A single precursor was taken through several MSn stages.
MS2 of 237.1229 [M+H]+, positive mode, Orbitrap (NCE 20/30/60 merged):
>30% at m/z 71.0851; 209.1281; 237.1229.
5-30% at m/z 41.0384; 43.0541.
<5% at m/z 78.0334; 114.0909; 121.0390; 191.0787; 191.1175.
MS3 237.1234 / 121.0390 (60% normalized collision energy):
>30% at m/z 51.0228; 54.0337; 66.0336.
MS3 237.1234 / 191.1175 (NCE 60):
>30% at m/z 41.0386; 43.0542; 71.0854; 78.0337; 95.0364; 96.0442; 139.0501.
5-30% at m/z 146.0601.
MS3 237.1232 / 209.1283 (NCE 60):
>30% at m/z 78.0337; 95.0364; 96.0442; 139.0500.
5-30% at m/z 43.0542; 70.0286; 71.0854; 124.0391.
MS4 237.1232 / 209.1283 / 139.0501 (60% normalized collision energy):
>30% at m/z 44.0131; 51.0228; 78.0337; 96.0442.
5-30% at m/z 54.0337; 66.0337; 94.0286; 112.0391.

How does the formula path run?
C12H17N2O3+, minus C6H12O2 gives C6H5N2O+
C12H17N2O3+, minus CH2O2 gives C11H15N2O+
C12H17N2O3+, minus CO gives C11H17N2O2+, minus C5H10 gives C6H7N2O2+
Top-ranked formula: C12H16N2O3. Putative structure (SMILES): CC(C)(C)CNC(=O)c1ccc(C(=O)O)nc1. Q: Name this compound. 5-[(2,2-dimethylpropyl)carbamoyl]pyridine-2-carboxylic acid.
